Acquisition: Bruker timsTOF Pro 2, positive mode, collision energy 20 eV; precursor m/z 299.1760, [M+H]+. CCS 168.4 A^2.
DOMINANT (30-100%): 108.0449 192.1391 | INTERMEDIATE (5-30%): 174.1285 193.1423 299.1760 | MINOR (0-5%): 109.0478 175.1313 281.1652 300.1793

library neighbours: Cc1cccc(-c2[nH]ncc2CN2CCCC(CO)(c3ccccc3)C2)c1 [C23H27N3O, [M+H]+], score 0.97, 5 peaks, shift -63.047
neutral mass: 298.1681
candidate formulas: C11H22N8S (-0.3 ppm), C18H22N2O2 (+2.0 ppm), C10H26N4O4S (+4.2 ppm), C13H22F4N2O (+6.4 ppm); 24 CHNOPSFCl formulas within 10 ppm
formula: C18H22N2O2
fragments: 192.1391 C12H18NO+; 174.1285 C12H16N+; 108.0449 C6H6NO+
rdbe: 9
groups: amide; alcohol; benzene ring; pyrrolidine
smiles: Cc1[nH]ccc1C(=O)N1CCCC1(CO)Cc1ccccc1
